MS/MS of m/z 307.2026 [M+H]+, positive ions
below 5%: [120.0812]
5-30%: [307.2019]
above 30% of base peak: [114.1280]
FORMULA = C17H26N2O3
FRAGMENTS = 114.1280 C7H16N+
SMILES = CNC(CC(C)(C)C)C(=O)NC(Cc1ccccc1)C(=O)O
INSTRUMENT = Bruker timsTOF Pro 2
COLLISION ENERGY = 20/40/60 eV combined
